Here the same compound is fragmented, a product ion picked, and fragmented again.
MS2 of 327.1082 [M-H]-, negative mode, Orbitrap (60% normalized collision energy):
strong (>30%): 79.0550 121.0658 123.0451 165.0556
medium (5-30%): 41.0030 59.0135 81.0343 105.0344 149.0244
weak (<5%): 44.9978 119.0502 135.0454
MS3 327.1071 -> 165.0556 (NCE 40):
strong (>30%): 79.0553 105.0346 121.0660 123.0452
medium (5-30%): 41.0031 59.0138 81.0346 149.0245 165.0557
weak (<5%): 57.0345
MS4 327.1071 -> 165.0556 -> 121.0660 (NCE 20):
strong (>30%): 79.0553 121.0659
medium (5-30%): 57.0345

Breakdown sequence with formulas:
C15H19O8- -(C6H10O5)-> C9H9O3- -(CO2)-> C8H9O-
Formula	C15H20O8
Smiles	CC(=O)c1c(C)cc(OC2OC(CO)C(O)C(O)C2O)cc1O
